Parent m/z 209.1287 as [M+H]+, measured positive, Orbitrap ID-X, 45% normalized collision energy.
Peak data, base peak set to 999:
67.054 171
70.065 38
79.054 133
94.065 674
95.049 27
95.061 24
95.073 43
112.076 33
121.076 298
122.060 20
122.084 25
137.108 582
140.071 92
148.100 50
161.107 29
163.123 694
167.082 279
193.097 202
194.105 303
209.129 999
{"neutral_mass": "208.1212", "precursor_ion": "C11H17N2O2+", "fragments": "163.123 C10H15N2+, 137.108 C8H13N2+, 94.065 C6H8N+", "neutral_losses": "CH2O2 (formic acid (or H2O + CO)) to 163.123", "formula": "C11H16N2O2", "rdbe": "5", "groups": "carboxylic acid; imidazole", "smiles": "OC(=O)C1CCc2nc(C(C)C)[nH]c2C1"}
